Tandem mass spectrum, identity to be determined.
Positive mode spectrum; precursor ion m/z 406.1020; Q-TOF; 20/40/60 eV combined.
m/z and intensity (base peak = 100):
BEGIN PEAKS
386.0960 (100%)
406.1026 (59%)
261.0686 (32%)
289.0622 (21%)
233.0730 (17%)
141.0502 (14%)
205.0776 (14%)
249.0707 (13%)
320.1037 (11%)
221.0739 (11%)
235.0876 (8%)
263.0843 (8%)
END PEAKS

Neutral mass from [M+H]+: 406.1020 - 1.0073 = 405.0947 Da.
Taking C19H14F3N3O4 from the 191 candidates at 10 ppm (+2.7 ppm error, RDBE 13).
Can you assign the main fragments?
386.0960 C19H14F2N3O4+, loss of hydrogen fluoride (FH)
141.0502 C8H7F2+, loss of C11H8FN3O4
The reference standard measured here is N-methyl-6-nitro-2-oxo-N-{[3-(trifluoromethyl)phenyl]methyl}-1,2-dihydroquinoline-4-carboxamide, C19H14F3N3O4, CN(Cc1cccc(C(F)(F)F)c1)C(=O)c1cc(=O)[nH]c2ccc([N+](=O)[O-])cc12.
